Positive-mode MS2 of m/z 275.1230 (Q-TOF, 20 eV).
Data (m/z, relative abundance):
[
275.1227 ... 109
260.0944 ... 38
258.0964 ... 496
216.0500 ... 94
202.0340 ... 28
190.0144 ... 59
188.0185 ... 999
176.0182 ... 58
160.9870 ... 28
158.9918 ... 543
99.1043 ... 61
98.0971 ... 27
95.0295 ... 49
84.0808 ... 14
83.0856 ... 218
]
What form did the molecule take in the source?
[M+H]+
Monoisotopic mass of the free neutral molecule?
274.1151
What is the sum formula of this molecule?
C12H19FN2O2S
Translate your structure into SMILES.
CCC(N)(CC)CNS(=O)(=O)c1ccc(F)cc1
